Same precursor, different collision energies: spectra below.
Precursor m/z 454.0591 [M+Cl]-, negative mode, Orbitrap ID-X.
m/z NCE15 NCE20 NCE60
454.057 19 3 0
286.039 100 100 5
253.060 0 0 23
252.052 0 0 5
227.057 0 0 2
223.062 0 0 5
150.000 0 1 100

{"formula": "C17H17N5O6S", "class": "Purine nucleosides", "smiles": "O=[N+]([O-])c1ccc(CSc2ncnc3c2ncn3C2OC(CO)C(O)C2O)cc1"}
